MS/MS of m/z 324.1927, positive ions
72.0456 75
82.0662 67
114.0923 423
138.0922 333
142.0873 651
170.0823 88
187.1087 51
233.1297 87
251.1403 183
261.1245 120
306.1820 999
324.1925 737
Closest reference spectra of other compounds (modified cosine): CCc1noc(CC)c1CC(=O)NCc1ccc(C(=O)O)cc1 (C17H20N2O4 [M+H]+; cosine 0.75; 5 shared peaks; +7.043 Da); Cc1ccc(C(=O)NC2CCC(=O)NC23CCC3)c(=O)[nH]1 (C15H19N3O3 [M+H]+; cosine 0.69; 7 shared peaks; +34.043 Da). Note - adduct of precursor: [M+H]+. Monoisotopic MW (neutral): 323.1845. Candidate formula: C16H25N3O4. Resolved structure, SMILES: CN(C)C(=O)C1CCC(C(=O)NC2CCC(=O)NC23CCC3)O1. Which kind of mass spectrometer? Bruker timsTOF Pro 2. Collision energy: stepped 20/40/60 eV. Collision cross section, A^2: 180.6.
